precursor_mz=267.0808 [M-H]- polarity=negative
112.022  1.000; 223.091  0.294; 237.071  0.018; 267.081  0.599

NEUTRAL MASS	268.0882
FORMULA	C12H16N2O3S
FRAGMENTS	223.091 C11H15N2OS-; 112.022 C5H6NS-
NAME	1-(2-ethyl-1,3-thiazole-5-carbonyl)-3-methylpyrrolidine-3-carboxylic acid
SMILES	N1(C(=O)c2cnc(CC)s2)CCC(C)(C(=O)O)C1
INSTRUMENT	Bruker timsTOF Pro 2
COLLISION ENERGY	20/40/60 eV combined
CCS	169.1
